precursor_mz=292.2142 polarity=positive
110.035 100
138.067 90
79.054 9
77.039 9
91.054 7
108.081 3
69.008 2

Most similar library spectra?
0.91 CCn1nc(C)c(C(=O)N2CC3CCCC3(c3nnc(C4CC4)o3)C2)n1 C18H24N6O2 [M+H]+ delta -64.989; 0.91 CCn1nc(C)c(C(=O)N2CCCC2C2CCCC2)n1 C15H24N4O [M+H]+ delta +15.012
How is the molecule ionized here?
[M+H]+
So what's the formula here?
C15H25N5O
Peak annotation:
138.067 C6H8N3O+, 110.035 C4H4N3O+, 79.054 C6H7+
Tentative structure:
CCn1nc(C)c(C(=O)N2CCC3(CCCN3C)CC2)n1
Instrument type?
Bruker timsTOF Pro 2
CE:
60 eV
CCS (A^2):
168.1
